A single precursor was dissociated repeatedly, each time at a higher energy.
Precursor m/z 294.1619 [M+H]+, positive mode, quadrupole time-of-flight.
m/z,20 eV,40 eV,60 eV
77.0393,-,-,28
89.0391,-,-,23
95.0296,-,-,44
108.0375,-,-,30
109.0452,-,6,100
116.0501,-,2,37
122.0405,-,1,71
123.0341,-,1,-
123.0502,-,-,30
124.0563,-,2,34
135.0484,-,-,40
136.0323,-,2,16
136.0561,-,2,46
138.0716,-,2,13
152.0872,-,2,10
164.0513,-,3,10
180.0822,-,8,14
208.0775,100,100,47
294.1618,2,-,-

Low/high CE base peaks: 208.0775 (C11H11FNO2+) / 109.0452 (C7H6F+).
FRAGMENTS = 208.0775 C11H11FNO2+, 180.0822 C10H11FNO+, 152.0872 C9H11FN+, 138.0716 C8H9FN+, 136.0561 C8H7FN+, 135.0484 C8H6FN+, 124.0563 C7H7FN+, 123.0502 C7H6FN+
FORMULA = C15H20FN3O2
SMILES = O=C(c1ccc(N2CCOCC2)c(F)c1)N1CCNCC1
